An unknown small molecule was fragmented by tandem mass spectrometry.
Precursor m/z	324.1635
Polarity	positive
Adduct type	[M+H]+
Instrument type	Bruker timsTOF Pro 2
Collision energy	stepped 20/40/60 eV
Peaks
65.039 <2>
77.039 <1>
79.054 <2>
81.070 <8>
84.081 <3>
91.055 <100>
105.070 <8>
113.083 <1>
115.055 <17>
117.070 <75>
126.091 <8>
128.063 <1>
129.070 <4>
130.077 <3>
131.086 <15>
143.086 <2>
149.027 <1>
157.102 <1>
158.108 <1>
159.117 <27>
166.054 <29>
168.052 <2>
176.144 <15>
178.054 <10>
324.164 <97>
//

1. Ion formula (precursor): C17H26NO3S+
2. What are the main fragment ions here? 166.054 C5H12NO3S+; 159.117 C12H15+; 117.070 C9H9+; 115.055 C9H7+; 91.055 C7H7+
3. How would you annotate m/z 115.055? C9H7+
4. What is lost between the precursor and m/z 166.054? C12H14
5. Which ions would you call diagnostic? 91.055 = benzyl/tropylium
6. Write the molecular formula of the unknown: C17H25NO3S
7. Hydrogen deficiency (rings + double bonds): 6
8. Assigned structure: CCCS(=O)(=O)CC(=O)N1CCCCC1Cc1ccccc1
